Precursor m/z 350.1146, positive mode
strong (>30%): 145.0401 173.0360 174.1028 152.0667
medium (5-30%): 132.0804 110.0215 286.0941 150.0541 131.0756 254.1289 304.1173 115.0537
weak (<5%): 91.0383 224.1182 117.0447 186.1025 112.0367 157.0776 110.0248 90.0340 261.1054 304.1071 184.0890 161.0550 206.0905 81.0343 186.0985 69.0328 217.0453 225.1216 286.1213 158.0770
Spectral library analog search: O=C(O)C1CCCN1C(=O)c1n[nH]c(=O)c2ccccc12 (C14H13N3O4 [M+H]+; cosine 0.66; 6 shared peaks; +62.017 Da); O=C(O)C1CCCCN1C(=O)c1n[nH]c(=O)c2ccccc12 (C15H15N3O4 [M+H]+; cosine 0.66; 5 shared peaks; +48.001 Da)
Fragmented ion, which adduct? [M+H]+
Formula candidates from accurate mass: C13H20ClF4NO3 (+1.5 ppm), C19H15N3O4 (+3.1 ppm), C10H21ClFN3O7 (+6.1 ppm); 89 CHNOPSFCl formulas within 10 ppm
What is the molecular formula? C19H15N3O4
Determine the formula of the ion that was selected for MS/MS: C19H16N3O4+
Annotate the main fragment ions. 173.0360 C9H5N2O2+, 145.0401 C8H5N2O+, 132.0804 C9H10N+
Seeing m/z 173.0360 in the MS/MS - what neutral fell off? C10H11NO2
Give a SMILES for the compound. O=C(NC1(C(=O)O)Cc2ccccc2C1)c1n[nH]c(=O)c2ccccc12
Which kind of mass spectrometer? Bruker timsTOF Pro 2
Collision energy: 40 eV
CCS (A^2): 181.3
